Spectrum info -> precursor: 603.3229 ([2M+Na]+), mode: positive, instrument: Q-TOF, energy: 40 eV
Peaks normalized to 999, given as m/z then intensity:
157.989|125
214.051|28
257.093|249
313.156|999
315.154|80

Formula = C13H26N2O3S
Fragments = 313.156 C13H26N2NaO3S+, 257.093 C9H18N2NaO3S+, 157.989 C3H5NNaO3S+
Smiles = CC(C1CC1)N(C)C(=O)NCCS(=O)(=O)C(C)(C)C
Name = 1-(1-cyclopropylethyl)-1-methyl-3-[2-(2-methylpropane-2-sulfonyl)ethyl]urea
